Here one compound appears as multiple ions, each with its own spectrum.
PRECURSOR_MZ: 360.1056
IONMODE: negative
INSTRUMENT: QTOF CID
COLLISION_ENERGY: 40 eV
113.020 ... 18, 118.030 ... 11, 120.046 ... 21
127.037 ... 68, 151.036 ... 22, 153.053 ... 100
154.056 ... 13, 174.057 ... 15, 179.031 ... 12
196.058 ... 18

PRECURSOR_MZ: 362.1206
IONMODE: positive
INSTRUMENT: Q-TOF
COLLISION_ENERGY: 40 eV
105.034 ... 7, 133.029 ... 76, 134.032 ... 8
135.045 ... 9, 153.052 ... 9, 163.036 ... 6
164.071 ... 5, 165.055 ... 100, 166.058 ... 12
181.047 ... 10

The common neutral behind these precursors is 361.1129 from 360.1056 as [M-H]-; 361.1133 from 362.1206 as [M+H]+.
{"formula": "C19H17F2NO4", "fragments": "from the [M-H]- precursor, 153.053 C9H7F2-, 151.036 C9H5F2-, 127.037 C7H5F2-, 120.046 C7H6NO-, 113.020 C6H3F2-", "smiles": "COc1ccc(CNC(=O)C2CC2c2ccc(F)c(F)c2)cc1C(=O)O"}
